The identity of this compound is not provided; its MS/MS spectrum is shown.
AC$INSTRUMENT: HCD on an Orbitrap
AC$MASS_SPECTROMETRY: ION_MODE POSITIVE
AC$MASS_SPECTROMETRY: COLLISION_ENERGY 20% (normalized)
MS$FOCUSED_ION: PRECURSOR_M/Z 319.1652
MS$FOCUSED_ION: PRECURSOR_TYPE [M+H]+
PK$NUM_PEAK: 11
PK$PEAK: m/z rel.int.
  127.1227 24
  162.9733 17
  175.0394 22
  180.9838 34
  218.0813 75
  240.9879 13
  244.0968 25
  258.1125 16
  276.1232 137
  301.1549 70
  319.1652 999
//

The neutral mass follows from [M+H]+ as 319.1652 - 1.0073 = 318.1579 Da.
There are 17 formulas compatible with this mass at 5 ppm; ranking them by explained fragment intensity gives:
C17H22N2O4 -0.1 ppm, 85%
C8H24FN6O4P -0.5 ppm, 85%
C12H23ClN6O2 +2.6 ppm, 85%
Parsimony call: C17H22N2O4 (-0.1 ppm, RDBE 8) beats C12H23ClN6O2, which covers the fragments equally but needs more heteroatom kinds.
Reading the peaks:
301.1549 C17H21N2O3+, loss of water (H2O)
276.1232 C15H18NO4+, loss of C2H5N
218.0813 C12H12NO3+, loss of C5H11NO
The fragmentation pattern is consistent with COc1cccc2cc(C(=O)N3CCN(CC(C)O)CC3)oc12, formula C17H22N2O4.
